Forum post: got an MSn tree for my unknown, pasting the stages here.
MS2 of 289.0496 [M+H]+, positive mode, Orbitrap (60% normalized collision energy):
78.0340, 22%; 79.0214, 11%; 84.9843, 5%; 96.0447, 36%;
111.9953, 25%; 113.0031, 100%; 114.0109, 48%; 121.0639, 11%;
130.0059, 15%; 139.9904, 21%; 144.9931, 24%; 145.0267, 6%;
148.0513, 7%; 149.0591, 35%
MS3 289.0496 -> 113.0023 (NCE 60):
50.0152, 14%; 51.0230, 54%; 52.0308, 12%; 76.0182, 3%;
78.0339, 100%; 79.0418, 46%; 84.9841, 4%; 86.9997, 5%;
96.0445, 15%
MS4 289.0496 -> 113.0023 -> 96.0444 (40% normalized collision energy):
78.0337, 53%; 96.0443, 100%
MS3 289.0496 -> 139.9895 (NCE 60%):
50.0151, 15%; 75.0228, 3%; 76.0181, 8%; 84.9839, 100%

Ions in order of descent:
C13H10ClN4O2+ -(C7H7N3O)-> C6H3ClNO+
formula	C13H9ClN4O2
smiles	O=C(Nc1ccc2[nH]c(=O)[nH]c2c1)c1ccncc1Cl
